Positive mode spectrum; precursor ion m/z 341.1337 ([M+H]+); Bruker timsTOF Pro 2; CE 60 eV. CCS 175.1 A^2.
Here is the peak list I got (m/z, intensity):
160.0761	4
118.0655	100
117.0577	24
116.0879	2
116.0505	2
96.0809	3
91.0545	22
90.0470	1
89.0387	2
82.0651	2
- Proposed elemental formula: C16H21FN2O3S
- 2D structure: N1(S(=O)(=O)c2ccc3c(c2)N(C(C)=O)CC3)CCCC(C)(F)C1
- Title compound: 1-{6-[(3-fluoro-3-methylpiperidin-1-yl)sulfonyl]-2,3-dihydro-1H-indol-1-yl}ethan-1-one
